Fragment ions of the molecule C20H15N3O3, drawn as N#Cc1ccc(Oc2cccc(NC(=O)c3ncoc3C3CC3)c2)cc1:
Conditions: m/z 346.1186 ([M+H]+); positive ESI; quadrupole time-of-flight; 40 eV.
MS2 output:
- 69.0344 : 4%
- 78.0349 : 4% "C5H4N+"
- 80.0505 : 38% "C5H6N+"
- 81.0343 : 3%
- 94.0298 : 7% "C5H4NO+"
- 108.0451 : 100% "C6H6NO+"
- 136.0400 : 59% "C7H6NO2+"
